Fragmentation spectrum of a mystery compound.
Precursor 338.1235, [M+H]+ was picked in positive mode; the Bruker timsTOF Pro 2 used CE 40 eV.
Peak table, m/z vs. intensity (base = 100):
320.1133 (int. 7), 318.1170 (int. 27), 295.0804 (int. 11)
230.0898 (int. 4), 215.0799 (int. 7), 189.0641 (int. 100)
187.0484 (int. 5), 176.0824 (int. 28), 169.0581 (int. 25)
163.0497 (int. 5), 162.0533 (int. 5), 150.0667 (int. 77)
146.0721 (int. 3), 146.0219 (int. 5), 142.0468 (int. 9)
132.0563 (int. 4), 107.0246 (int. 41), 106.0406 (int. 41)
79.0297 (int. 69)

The [M+H]+ assignment implies a neutral mass of 338.1235 - 1.0073 = 337.1162 Da.
Mass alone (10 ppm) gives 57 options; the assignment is C15H14F3N5O, error +3.5 ppm, RDBE 10.
Working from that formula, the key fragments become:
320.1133 C15H13F3N5+, loss of water (H2O)
318.1170 C15H14F2N5O+, loss of hydrogen fluoride (FH)
295.0804 C13H10F3N4O+, loss of C2H5N
215.0799 C10H10F3N2+, loss of C5H5N3O
189.0641 C8H8F3N2+, loss of C7H7N3O
176.0824 C9H10N3O+, loss of C6H5F3N2
163.0497 C6H6F3N2+, loss of C9H9N3O
150.0667 C7H8N3O+, loss of C8H7F3N2
107.0246 C5H3N2O+, loss of C10H12F3N3
The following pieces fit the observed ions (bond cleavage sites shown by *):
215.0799 *CCN(CC*)c1ccc(C(F)(F)F)cn1
176.0824 *CCN(CC*)C(=O)c1cnccn1
163.0497 *N(*)c1ccc(C(F)(F)F)cn1
107.0246 *C(=O)c1cnccn1
ID: O=C(c1cnccn1)N1CCN(c2ccc(C(F)(F)F)cn2)CC1  FORMULA: C15H14F3N5O
